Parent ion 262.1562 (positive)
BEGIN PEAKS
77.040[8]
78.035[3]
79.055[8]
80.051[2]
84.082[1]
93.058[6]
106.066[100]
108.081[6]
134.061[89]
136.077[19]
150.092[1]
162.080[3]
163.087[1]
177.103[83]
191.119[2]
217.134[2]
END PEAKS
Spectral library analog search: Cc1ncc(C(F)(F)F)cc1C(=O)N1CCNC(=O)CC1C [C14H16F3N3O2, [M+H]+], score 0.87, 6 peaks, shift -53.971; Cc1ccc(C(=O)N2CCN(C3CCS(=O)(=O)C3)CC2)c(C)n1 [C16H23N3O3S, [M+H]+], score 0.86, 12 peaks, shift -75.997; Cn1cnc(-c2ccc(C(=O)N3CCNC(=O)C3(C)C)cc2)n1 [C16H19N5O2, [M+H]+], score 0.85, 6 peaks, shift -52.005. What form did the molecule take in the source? [M+H]+. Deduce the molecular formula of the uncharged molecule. C14H19N3O2. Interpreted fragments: 177.103 C10H13N2O+; 134.061 C8H8NO+; 106.066 C7H8N+. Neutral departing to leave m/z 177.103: C4H7NO. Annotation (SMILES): CCc1cncc(C(=O)N2CCNC(=O)C2CC)c1. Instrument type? Bruker timsTOF Pro 2. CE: 40 eV. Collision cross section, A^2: 165.7.
